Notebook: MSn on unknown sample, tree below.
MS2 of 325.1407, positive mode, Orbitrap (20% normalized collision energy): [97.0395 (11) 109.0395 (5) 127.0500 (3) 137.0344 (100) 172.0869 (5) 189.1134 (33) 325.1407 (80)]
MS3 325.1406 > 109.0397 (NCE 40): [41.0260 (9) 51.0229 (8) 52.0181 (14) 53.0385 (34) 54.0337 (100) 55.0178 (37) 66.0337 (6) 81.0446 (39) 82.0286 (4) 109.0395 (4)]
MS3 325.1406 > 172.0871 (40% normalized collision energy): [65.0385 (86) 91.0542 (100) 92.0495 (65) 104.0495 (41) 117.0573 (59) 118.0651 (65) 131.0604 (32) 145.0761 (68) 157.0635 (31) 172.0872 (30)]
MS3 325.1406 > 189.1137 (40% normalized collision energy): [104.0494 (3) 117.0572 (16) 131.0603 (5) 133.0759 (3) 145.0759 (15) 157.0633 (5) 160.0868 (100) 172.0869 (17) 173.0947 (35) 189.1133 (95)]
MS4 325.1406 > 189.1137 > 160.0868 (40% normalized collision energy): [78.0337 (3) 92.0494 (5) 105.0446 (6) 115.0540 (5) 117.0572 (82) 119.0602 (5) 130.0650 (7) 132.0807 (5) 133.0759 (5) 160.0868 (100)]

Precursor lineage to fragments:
C16H17N6O2+ -(C11H12N4O)-> C5H5N2O+
C16H17N6O2+ -(C6H7N3O2)-> C10H10N3+
C16H17N6O2+ -(C6H4N2O2)-> C10H13N4+ -(CH3N)-> C9H10N3+
Adduct	[M+H]+
Formula	C16H16N6O2
Smiles	Cn1nccc1-c1cncc(CNC(=O)Cn2ncccc2=O)c1
